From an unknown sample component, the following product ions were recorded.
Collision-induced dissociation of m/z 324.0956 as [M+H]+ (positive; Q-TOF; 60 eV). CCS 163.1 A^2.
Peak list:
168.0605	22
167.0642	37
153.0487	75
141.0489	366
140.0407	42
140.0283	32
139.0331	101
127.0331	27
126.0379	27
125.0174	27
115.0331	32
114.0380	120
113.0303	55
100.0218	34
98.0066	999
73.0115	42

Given [M+H]+, one obtains M = 324.0956 - 1.0073 = 323.0883 Da.
67 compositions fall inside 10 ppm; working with C13H17N5OS2 (+2.7 ppm; RDBE 8).
Breaking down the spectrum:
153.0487 C7H9N2S+, loss of C6H9N3OS
141.0489 C6H9N2S+, loss of C7H9N3OS
140.0407 C6H8N2S+, loss of C7H10N3OS
139.0331 C6H7N2S+, loss of C7H11N3OS
98.0066 C4H4NS+, loss of C9H14N4OS
Here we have 4-(4-methyl-1,3-thiazol-2-yl)-N-[(1,3-thiazol-2-yl)methyl]piperazine-1-carboxamide, C13H17N5OS2, whose SMILES is Cc1csc(N2CCN(C(=O)NCc3nccs3)CC2)n1.
